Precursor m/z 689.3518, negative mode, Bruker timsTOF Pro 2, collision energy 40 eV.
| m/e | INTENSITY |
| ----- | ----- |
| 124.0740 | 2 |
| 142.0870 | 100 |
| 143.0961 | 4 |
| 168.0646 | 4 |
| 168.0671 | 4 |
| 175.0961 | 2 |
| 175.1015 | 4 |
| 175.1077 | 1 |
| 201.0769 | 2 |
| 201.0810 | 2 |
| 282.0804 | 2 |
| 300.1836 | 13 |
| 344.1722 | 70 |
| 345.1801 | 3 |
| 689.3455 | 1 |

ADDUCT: [2M-H]-
FORMULA: C17H23N5O3
RDBE: 9
SMILES: C(=O)(Nc1ccc2nnc(C(C)C)n2c1)NC1CCC(C(=O)O)CC1
